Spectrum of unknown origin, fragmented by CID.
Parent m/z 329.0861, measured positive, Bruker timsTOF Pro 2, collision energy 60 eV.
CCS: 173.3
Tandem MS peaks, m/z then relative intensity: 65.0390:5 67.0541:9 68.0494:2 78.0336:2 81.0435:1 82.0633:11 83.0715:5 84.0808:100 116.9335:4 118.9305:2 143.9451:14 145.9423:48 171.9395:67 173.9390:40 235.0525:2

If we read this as [M+H]+, the neutral should be 329.0861 - 1.0073 = 328.0788 Da.
The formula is C14H21BrN2O2 (+0.6 ppm, RDBE 5).
Going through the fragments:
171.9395 C5H3BrNO+, loss of C9H19NO
143.9451 C4H3BrN+, loss of C10H19NO2
84.0808 C5H10N+, loss of C9H12BrNO2; tetrahydropyridinium (piperidine type)
82.0633 C5H8N+, loss of C9H14BrNO2
67.0541 C5H7+, loss of C9H15BrN2O2
Rough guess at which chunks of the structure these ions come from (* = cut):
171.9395 *C(=O)c1cc(Br)c[nH]1
143.9451 *c1cc(Br)c[nH]1
84.0808 *C1CCN(*)CC1
82.0633 *C1CCN(*)CC1
Note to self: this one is CC(C)COC1CCN(C(=O)c2cc(Br)c[nH]2)CC1, C14H21BrN2O2.
Some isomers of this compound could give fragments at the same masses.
